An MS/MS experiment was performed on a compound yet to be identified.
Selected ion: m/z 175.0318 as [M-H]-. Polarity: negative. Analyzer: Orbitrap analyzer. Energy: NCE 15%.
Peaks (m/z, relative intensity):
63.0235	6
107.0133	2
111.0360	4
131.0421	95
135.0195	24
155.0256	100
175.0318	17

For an [M-H]- ion, the uncharged species has mass 175.0318 + 1.0073 = 176.0391 Da.
3 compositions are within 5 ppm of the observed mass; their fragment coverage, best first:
C6H6F2N2O2 -3.7 ppm, 90%
C9H5FN2O +2.8 ppm, 5%
C11H9Cl -1.1 ppm, 3%
With C6H6F2N2O2, the peak at m/z 131.0421 becomes C5H5F2N2-; with C9H5FN2O it stays unassigned.
Fragment-based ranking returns C6H6F2N2O2; error = -3.7 ppm, RDBE = 4.
Consistent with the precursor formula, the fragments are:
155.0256 C6H4FN2O2-, loss of hydrogen fluoride (FH)
135.0195 C6H3N2O2-, loss of F2H2
131.0421 C5H5F2N2-, loss of carbon dioxide (CO2)
111.0360 C5H4FN2-, loss of CHFO2
Substructure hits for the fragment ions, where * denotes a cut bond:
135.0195 *C(*)c1n[nH]c(C)c1C(=O)O
131.0421 *c1c(C(F)F)n[nH]c1C
Annotation: Cc1[nH]nc(C(F)F)c1C(=O)O, C6H6F2N2O2
